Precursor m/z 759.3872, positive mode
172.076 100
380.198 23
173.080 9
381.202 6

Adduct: [2M+H]+
Neutral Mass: 379.1896
Formula: C22H25N3O3
Precursor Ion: C44H51N6O6+
Smiles: CCn1cc(C(=O)N2CCC(NC(=O)c3ccoc3C)CC2)c2ccccc21
Name: N-[1-(1-ethyl-1H-indole-3-carbonyl)piperidin-4-yl]-2-methylfuran-3-carboxamide
Instrument: Bruker timsTOF Pro 2
Collision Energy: 40 eV
Ccs: 280.6
